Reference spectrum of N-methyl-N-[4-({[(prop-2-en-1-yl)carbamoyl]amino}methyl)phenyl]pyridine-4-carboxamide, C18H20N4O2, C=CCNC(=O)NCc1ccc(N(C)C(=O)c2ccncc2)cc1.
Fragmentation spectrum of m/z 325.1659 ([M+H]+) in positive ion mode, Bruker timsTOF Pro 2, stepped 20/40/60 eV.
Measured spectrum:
strong (>30%): 119.0607 225.1028
medium (5-30%): 78.0335 106.0288 213.1025 268.1082 325.1658
